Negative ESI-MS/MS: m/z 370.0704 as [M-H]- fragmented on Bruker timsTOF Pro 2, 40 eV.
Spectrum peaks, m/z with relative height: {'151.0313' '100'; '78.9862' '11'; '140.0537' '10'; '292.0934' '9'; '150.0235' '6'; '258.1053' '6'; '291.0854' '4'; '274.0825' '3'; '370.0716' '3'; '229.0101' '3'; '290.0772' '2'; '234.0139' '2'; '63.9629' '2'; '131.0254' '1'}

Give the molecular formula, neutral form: C15H18FN3O3S2
What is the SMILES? CC(C)(C)c1ncc(C(=O)Nc2ccc(F)cc2NS(C)(=O)=O)s1
